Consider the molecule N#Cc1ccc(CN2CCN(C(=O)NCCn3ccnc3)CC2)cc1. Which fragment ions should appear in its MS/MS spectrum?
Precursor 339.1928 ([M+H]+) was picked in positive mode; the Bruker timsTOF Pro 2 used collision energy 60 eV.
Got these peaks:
87.0559|11.7,89.0391|13.8,99.0558|6.0,100.0633|2.7,101.0714|3.7,113.0715|12.4,116.0498|100.0
CCS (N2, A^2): 179.3
